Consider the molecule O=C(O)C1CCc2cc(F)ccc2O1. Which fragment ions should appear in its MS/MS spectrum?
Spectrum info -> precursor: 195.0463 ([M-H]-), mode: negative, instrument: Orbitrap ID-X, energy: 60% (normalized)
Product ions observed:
mz        I         annotation
-----------------------------
151.056   1.000     C9H8FO-
124.033   0.860     C7H5FO-
135.025   0.700     C8H4FO-
125.041   0.385     C7H6FO-
103.055   0.271     C8H7-
149.040   0.212     C9H6FO-
111.025   0.207     C6H4FO-
77.039    0.190     C6H5-
133.046   0.145     C9H6F-
101.039   0.135     C8H5-
115.019   0.121     C8H3O-
81.034    0.106
